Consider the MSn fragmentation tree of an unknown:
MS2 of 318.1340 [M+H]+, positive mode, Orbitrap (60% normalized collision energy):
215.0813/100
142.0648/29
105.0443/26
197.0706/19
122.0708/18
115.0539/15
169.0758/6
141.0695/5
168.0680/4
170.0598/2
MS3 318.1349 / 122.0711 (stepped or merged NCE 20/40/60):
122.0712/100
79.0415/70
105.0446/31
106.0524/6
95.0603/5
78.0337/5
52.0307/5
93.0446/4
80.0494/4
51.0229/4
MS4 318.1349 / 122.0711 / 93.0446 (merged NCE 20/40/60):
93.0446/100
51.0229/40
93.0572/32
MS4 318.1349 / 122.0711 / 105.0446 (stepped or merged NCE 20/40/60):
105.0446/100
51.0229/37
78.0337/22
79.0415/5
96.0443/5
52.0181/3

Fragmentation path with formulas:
C18H16N5O+, minus C12H8N2O gives C6H8N3+, minus CH3N gives C5H5N2+
C18H16N5O+, minus C12H8N2O gives C6H8N3+, minus H3N gives C6H5N2+
Formula: C18H15N5O
Smiles: O=C(NN=Cc1cccnc1)c1[nH]nc2c1CCc1ccccc1-2
